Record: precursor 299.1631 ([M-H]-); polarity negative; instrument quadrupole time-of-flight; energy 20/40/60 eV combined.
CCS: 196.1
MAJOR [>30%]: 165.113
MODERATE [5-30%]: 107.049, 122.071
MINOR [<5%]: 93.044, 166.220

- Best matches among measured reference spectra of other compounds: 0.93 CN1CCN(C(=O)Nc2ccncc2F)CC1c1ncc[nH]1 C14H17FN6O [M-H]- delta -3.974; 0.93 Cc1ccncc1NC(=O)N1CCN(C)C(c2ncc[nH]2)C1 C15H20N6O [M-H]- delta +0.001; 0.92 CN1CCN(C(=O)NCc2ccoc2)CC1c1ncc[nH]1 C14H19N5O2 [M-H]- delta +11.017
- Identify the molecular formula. C15H20N6O
- Functional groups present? tertiary amine; urea; pyridine; piperazine; imidazole
- Compound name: 3-(1H-imidazol-2-yl)-4-methyl-N-(5-methylpyridin-3-yl)piperazine-1-carboxamide
- Any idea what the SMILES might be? Cc1cncc(NC(=O)N2CCN(C)C(c3ncc[nH]3)C2)c1
